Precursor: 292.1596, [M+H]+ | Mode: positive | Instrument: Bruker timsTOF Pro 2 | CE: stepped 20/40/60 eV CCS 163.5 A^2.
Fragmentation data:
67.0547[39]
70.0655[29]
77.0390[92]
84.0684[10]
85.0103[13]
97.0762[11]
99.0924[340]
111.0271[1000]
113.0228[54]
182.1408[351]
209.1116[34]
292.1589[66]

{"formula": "C14H21N5S", "groups": "tertiary amine, piperazine, thiophene", "smiles": "CC(c1ccsc1)N1CCN(Cc2ncnn2C)CC1", "name": "1-[(1-methyl-1H-1,2,4-triazol-5-yl)methyl]-4-[1-(thiophen-3-yl)ethyl]piperazine"}
